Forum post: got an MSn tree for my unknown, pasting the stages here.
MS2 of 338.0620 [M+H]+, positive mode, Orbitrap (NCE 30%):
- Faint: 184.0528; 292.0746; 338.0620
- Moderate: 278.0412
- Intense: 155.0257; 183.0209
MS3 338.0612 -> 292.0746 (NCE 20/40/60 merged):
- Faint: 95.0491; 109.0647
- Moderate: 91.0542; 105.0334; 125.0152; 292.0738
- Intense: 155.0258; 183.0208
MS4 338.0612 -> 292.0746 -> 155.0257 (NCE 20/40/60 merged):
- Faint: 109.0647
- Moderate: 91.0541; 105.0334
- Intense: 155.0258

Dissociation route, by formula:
C16H17ClNO3S+ -(CH2S)-> C15H15ClNO3+ -(C7H7NO2)-> C8H8ClO+
Formula: C16H16ClNO3S
Class: Amino acids, peptides, and analogues
Smiles: Clc1ccccc1C(C(=O)OC)N1CCC2SC(=O)C=C2C1
Name: clopidogrel thiolactone
